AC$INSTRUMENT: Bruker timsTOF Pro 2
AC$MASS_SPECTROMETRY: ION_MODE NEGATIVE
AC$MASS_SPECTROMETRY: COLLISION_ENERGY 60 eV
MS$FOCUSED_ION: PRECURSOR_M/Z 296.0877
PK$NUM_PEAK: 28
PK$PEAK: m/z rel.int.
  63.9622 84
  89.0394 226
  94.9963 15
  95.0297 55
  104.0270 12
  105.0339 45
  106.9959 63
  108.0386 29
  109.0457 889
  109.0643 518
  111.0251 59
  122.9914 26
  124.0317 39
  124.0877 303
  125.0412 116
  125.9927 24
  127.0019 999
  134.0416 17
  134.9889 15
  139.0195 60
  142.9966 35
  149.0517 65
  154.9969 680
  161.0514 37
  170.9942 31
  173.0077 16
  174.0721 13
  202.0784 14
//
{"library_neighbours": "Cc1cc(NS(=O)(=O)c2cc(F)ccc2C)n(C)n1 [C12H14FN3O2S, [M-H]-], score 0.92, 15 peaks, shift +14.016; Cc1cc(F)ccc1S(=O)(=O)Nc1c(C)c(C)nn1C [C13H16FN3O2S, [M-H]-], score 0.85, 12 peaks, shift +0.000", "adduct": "[M-H]-", "neutral_mass": "297.0947", "candidate_formulas": "C13H16FN3O2S (+0.8 ppm), C12H15N3O6 (-3.7 ppm), C15H14F3NO2 (-9.0 ppm); 35 CHNOPSFCl formulas within 10 ppm", "formula": "C13H16FN3O2S", "fragments": "154.9969 C7H4FOS-; 127.0019 C6H4FS-; 124.0877 C6H10N3-; 109.0457 C7H6F-; 106.9959 C6H3S-; 95.0297 C6H4F-; 89.0394 C7H5-; 63.9622 O2S-", "smiles": "Cc1ccc(F)cc1S(=O)(=O)Nc1c(C)c(C)nn1C"}
